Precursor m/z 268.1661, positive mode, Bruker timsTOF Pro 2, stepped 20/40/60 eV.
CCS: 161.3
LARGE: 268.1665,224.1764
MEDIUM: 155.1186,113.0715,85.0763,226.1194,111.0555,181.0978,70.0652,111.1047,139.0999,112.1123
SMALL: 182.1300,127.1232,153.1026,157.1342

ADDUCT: [M+H]+
NEUTRAL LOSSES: C3H6 (propene) to 226.1194
FORMULA: C13H21N3O3
GROUPS: lactam
SMILES: C(CC)c1nn(C2CCCN(C(C)C)C2=O)c(=O)o1
